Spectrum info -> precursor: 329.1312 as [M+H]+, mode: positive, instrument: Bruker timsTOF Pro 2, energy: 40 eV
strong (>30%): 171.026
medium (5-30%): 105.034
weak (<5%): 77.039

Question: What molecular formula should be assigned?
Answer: C15H18F2N2O4
Question: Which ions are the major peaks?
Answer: 171.026 C8H5F2O2+, 105.034 C7H5O+
Question: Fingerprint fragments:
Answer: 77.039 = phenyl
Question: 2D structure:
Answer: NC(=O)CC1(O)CCCN(Cc2ccc3c(c2)OC(F)(F)O3)C1
Question: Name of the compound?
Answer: 2-{1-[(2,2-difluoro-1,3-dioxaindan-5-yl)methyl]-3-hydroxypiperidin-3-yl}acetamide
